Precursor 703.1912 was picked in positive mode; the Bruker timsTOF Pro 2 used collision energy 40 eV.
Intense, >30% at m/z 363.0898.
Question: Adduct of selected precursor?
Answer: [2M+Na]+
Question: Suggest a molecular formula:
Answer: C14H17FN4O3S
